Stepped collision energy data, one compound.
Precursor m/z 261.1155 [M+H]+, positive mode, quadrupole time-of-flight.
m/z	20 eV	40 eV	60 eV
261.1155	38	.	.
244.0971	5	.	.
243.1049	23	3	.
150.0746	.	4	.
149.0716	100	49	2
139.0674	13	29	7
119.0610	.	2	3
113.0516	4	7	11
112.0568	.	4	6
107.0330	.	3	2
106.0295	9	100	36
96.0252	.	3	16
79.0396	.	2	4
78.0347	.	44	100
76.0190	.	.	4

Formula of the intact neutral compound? C13H13FN4O. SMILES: O=C(NCCNc1ncccc1F)c1cccnc1. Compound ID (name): N-{2-[(3-fluoropyridin-2-yl)amino]ethyl}pyridine-3-carboxamide.
